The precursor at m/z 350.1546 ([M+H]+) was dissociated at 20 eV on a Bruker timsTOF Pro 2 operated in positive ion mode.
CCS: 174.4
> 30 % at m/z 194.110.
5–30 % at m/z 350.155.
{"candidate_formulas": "C14H21F6NO2 (-0.9 ppm), C17H21ClFN5 (+1.1 ppm), C15H25FNO5P (+5.4 ppm), C18H16FN7 (+6.3 ppm); 58 CHNOPSFCl formulas within 10 ppm", "formula": "C17H21ClFN5", "precursor_ion": "C17H22ClFN5+", "fragments": "194.110 C10H13FN3+", "groups": "tertiary amine, pyridine, pyrrolidine, pyrimidine, aryl chloride", "smiles": "CN(Cc1ccc(Cl)cn1)CC1CC(F)CN1Cc1cncnc1"}
